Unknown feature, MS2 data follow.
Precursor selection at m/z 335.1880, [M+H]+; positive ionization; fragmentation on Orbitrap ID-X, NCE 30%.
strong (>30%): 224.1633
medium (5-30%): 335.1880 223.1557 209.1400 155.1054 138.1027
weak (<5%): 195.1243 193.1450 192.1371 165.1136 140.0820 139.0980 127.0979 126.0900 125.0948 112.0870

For [M+H]+ the neutral molecule weighs 335.1880 - 1.0073 = 334.1807.
Formula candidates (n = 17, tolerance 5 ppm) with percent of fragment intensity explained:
C8H25F2N8O2P +0.3 ppm, 84%
C17H23FN4O2 +0.7 ppm, 100%
C14H24F2N4O3 -2.8 ppm, 100%
C12H24ClFN8 +3.2 ppm, 94%
C20H22N4O +4.1 ppm, 100%
Fragment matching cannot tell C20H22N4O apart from C17H23FN4O2; the correct formula is C17H23FN4O2 (+0.7 ppm, RDBE 8).
Interpreting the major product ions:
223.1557 C11H19N4O+, loss of C6H5FO
209.1400 C10H17N4O+, loss of C7H7FO
193.1450 C10H17N4+, loss of C7H7FO2
165.1136 C8H13N4+, loss of C9H11FO2
Structural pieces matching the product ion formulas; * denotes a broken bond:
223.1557 *C(C)c1nnc(N2CCC(OC)CC2)n1C
193.1450 *C1CCN(c2nnc(C(*)C)n2C)CC1
165.1136 *c1nnc(N2CCC(*)CC2)n1C
Answer: C17H23FN4O2, COC1CCN(c2nnc(C(C)Oc3ccccc3F)n2C)CC1
